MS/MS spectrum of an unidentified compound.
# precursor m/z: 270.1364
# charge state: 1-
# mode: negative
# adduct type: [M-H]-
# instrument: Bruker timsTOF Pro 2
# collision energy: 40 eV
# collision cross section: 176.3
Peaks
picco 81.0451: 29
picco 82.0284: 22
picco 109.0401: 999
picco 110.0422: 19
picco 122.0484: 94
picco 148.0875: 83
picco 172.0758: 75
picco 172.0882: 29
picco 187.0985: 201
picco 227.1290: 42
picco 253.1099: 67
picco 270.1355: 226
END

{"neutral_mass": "271.1433", "fragments": "253.1099 C14H13N4O-; 148.0875 C8H10N3-; 109.0401 C5H5N2O-", "neutral_losses": "H3N (ammonia) to 253.1099", "formula": "C14H17N5O", "smiles": "Cc1cc(NCc2nc(C)cc(=O)[nH]2)nc(C2CC2)n1"}
